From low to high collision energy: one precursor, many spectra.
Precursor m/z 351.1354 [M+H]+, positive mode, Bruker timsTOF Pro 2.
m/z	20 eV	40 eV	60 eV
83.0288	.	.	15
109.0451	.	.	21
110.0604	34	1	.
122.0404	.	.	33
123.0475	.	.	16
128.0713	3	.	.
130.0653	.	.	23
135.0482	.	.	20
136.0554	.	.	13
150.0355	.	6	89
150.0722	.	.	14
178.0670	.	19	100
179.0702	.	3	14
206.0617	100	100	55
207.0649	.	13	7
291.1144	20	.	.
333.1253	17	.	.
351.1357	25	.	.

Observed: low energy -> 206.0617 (C11H9FNO2+) base peak; high energy -> 178.0670 (C10H9FNO+) base peak.
{"fragments": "333.1253 C17H18FN2O4+, 291.1144 C15H16FN2O3+, 206.0617 C11H9FNO2+, 178.0670 C10H9FNO+, 150.0722 C9H9FN+, 150.0355 C8H5FNO+, 136.0554 C8H7FN+, 135.0482 C8H6FN+", "formula": "C17H19FN2O5", "smiles": "O=C(O)CC1CN(C(=O)c2cc(N3CCCC3=O)ccc2F)CCO1"}
